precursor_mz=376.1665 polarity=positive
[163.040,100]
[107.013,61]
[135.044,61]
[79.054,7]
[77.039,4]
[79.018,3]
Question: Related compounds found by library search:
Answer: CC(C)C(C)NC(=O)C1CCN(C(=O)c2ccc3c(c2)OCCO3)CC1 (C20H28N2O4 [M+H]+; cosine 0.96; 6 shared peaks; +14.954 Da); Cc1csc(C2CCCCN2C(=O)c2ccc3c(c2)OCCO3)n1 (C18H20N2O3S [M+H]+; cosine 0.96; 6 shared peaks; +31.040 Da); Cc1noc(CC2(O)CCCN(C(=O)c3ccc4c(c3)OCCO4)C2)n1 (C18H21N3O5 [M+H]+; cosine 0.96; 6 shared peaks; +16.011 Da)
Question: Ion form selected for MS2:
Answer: [M+H]+
Question: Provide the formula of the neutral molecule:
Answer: C22H21N3O3
Question: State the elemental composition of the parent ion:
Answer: C22H22N3O3+
Question: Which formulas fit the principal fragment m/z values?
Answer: 163.040 C9H7O3+, 135.044 C8H7O2+, 107.013 C6H3O2+, 79.054 C6H7+, 77.039 C6H5+
Question: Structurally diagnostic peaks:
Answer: 77.039 = phenyl
Question: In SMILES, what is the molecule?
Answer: Cc1c(C2CC2)nn(-c2ccccc2)c1NC(=O)c1ccc2c(c1)OCCO2
Question: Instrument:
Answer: Bruker timsTOF Pro 2
Question: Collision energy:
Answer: 60 eV
Question: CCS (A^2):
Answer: 197.3
